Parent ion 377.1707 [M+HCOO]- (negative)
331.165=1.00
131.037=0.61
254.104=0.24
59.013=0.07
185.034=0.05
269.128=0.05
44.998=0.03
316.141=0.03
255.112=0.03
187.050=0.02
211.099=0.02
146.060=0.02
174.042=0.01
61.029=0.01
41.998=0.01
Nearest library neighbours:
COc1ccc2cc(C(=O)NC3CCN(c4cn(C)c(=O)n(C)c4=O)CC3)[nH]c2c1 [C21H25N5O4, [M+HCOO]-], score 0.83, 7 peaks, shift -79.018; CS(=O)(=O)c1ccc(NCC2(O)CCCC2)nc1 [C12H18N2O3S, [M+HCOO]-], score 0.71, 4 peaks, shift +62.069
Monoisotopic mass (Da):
332.1736
So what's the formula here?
C18H24N2O4
Formula, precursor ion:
C19H25N2O6-
Annotate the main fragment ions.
331.165 C18H23N2O4-; 131.037 C8H5NO-; 59.013 C2H3O2-
NEUTRAL_LOSSES:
CH2O2 (formic acid from the adduct) to 331.165
In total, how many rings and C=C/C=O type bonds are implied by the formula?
8
functional_groups:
amide, alcohol, methoxy, benzene ring, indole
Structural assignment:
c1(C(=O)NCC2(OCCO)CCCC2)cc2ccc(OC)cc2[nH]1
Instrument:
Orbitrap ID-X
Collision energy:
stepped or merged NCE 15/20/60
